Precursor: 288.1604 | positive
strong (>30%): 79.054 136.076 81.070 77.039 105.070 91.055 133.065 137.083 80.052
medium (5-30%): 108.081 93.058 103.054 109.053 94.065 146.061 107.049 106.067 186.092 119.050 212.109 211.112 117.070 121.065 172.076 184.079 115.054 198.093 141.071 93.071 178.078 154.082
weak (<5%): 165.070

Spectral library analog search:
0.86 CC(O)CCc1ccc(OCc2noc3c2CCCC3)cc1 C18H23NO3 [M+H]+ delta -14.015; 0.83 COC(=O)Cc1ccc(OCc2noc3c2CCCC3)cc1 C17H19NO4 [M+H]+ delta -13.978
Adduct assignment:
[M+H]+
Formula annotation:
C17H21NO3
Top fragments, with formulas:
137.083 C8H11NO+; 136.076 C8H10NO+; 133.065 C9H9O+; 105.070 C8H9+; 91.055 C7H7+; 81.070 C6H9+; 79.054 C6H7+; 77.039 C6H5+
Structural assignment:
COCCc1ccc(OCc2noc3c2CCCC3)cc1
Instrument:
Bruker timsTOF Pro 2
CE:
40 eV
Collision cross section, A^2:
176.3
